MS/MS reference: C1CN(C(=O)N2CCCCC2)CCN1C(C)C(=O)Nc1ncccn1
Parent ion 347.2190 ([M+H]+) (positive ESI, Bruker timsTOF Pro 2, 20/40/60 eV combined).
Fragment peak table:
- abundant, > 30 %: 112.0760 [C6H10NO+],224.1764 [C12H22N3O+],347.2194 [C17H27N6O2+]
- less abundant, 5–30 %: 69.0698 [C5H9+],113.1076 [C6H13N2+],139.0871 [C7H11N2O+],150.0664 [C7H8N3O+],234.1351 [C11H16N5O+]
- low abundance, ≤ 5 %: 84.0811 [C5H10N+],96.0554 [C4H6N3+],122.0356 [C5H4N3O+],122.0714 [C6H8N3+],190.1090 [C9H12N5+],218.1408 [C11H16N5+]
CCS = 186.0
